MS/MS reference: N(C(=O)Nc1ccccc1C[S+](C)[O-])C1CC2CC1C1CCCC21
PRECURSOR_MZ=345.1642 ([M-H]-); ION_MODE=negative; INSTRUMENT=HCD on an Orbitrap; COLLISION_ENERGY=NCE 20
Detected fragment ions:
48.9749:127[HOS-] 60.9749:32[CHOS-] 105.0580:24[C7H7N-] 106.0658:115[C7H8N-] 116.0502:67[C8H6N-] 120.0450:45[C7H6NO-] 122.0607:236[C7H8NO-] 150.0378:34[C8H8NS-] 168.0483:999[C8H10NOS-] 282.1734:70[C18H22N2O-] 287.0642:42 345.1640:139[C19H25N2O2S-]
